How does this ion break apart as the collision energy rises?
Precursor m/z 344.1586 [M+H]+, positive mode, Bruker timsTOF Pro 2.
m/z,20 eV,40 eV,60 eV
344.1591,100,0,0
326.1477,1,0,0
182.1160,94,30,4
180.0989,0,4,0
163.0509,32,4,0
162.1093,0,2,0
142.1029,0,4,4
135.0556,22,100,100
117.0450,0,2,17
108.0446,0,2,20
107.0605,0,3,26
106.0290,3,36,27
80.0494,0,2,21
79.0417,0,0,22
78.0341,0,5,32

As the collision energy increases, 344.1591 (C16H21F3N3O2+) gives way to 135.0556 (C7H7N2O+) as the dominant ion.
Q: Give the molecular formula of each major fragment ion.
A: 182.1160 C8H15F3N+; 163.0509 C8H7N2O2+; 135.0556 C7H7N2O+; 117.0450 C7H5N2+; 108.0446 C6H6NO+; 107.0605 C6H7N2+; 106.0290 C6H4NO+; 80.0494 C5H6N+
Q: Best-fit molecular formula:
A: C16H20F3N3O2
Q: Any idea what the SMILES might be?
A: CC1(C)CN(C(=O)CNC(=O)c2cccnc2)CCC1C(F)(F)F
